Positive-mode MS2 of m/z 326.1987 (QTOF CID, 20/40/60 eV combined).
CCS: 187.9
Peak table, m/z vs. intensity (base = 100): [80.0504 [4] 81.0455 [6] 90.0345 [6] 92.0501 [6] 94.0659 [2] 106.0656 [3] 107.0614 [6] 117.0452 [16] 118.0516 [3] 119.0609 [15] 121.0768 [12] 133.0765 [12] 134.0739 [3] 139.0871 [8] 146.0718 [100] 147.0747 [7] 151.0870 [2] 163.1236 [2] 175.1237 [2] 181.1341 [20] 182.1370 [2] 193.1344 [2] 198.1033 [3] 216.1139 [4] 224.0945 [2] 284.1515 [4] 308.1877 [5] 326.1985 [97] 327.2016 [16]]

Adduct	[M+H]+
Neutral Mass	325.1903
Precursor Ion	C18H24N5O+
Fragments	181.1341 C10H17N2O+, 146.0718 C8H8N3+, 117.0452 C7H5N2+
Formula	C18H23N5O
Rdbe	10
Groups	alcohol; aniline nitrogen; nitrile; pyridine; pyrrolidine; pyrazole
Smiles	C(O)C1CN(c2nccc(C)c2C#N)CC1c1cnn(C(C)C)c1
